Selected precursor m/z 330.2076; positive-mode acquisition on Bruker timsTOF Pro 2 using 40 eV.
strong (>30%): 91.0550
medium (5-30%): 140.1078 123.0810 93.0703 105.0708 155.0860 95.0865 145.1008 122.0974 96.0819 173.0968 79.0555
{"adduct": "[M+H]+", "formula": "C20H27NO3", "precursor_ion": "C20H28NO3+", "name": "N-[(1R,3R)-3-hydroxy-7-oxaspiro[3.5]nonan-1-yl]-2-(3-phenylcyclobutyl)acetamide", "smiles": "O=C(CC1CC(c2ccccc2)C1)NC1CC(O)C12CCOCC2"}
